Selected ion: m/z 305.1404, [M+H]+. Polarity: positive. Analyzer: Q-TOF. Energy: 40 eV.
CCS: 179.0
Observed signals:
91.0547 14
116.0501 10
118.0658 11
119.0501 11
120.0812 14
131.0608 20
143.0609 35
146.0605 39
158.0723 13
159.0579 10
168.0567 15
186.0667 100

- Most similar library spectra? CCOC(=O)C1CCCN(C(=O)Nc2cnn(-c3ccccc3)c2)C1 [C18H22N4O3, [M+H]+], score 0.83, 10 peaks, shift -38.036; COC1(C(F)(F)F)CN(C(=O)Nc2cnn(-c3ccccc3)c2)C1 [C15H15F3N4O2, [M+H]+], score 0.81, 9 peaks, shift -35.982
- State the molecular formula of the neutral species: C18H16N4O
- Give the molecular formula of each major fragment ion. 186.0667 C10H8N3O+, 168.0567 C10H6N3+, 158.0723 C9H8N3+, 146.0605 C9H8NO+, 143.0609 C9H7N2+, 131.0608 C8H7N2+, 120.0812 C8H10N+, 91.0547 C7H7+
- Connectivity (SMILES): O=C(Nc1cnn(-c2ccccc2)c1)N1Cc2ccccc2C1
